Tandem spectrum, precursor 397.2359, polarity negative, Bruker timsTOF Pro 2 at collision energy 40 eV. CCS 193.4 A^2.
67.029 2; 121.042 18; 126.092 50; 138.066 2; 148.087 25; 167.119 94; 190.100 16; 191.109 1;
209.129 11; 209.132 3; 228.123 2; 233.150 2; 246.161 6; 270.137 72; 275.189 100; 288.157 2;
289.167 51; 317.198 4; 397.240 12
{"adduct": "[M-H]-", "formula": "C21H30N6O2", "rdbe": "10", "smiles": "CCCC1(C(=O)NC2CN(C(=O)CCc3cn[nH]c3)CC2c2cncn2C)CC1"}
